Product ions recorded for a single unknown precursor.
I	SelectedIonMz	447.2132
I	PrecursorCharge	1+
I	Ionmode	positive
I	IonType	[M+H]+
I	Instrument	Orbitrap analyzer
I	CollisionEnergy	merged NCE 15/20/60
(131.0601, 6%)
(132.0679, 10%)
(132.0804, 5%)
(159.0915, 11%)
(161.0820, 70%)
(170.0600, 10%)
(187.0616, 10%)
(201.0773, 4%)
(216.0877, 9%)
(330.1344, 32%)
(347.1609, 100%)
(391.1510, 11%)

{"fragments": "391.1510 C20H19N6O3+, 347.1609 C19H19N6O+, 330.1344 C19H16N5O+, 216.0877 C10H10N5O+, 187.0616 C9H7N4O+, 170.0600 C11H8NO+, 161.0820 C8H9N4+, 159.0915 C10H11N2+", "formula": "C24H26N6O3", "rdbe": "15", "groups": "amide, aniline nitrogen, carbamate, benzene ring, indole, pyrimidine", "smiles": "O=C(NC(Cc1c[nH]c2ccccc12)C(=O)NNc1ncnc2ccccc12)OC(C)(C)C"}
